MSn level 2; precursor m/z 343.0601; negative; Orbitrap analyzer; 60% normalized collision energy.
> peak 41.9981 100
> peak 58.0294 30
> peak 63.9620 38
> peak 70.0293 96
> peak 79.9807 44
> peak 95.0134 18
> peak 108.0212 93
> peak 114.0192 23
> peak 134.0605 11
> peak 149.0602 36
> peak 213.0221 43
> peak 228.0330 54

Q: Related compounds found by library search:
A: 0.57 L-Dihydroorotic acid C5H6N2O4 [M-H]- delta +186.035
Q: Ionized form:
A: [M-H]-
Q: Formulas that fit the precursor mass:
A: C7H14F5N4O4P (+0.3 ppm), C13H16N2O7S (-1.3 ppm), C11H10F2N6O5 (-2.0 ppm), C15H5FN10 (-2.6 ppm), C10H16F3N4O2PS (-2.9 ppm); 55 CHNOPSFCl formulas within 5 ppm
Q: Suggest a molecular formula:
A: C13H16N2O7S
Q: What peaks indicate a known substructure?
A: 41.9981 = cyanate
Q: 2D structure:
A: NC(=O)CC(NS(=O)(=O)c1ccc2c(c1)OCCCO2)C(=O)O
